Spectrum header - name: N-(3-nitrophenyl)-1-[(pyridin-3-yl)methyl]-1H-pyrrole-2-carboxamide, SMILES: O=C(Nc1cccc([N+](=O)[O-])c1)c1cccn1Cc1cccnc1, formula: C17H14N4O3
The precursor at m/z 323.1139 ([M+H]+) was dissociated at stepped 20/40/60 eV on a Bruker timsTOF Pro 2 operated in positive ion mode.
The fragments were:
# strong
92.0502 [C6H6N+]	323.1146 [C17H15N4O3+]
# medium
65.0390 [C5H5+]	157.0771 [C10H9N2+]	159.0926 [C10H11N2+]	185.0717 [C11H9N2O+]
# weak
94.0292 [C5H4NO+]	130.0660	183.0920 [C12H11N2+]	184.0997
Ion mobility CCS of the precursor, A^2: 170.8
